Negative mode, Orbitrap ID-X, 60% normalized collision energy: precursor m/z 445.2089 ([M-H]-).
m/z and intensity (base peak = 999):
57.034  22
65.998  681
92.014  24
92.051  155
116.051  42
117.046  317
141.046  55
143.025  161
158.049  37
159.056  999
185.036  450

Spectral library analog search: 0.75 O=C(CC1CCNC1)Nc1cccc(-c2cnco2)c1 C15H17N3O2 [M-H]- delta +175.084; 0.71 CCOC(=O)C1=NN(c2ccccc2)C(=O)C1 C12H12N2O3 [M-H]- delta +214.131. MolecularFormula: C22H30N4O6. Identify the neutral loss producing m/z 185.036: C12H24N2O4. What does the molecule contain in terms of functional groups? amide; carbamate; benzene ring. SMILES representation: CC(C)(C)OC(=O)Nc1ccc(-c2cc(C(=O)NCCCCCCC(=O)NO)no2)cc1.
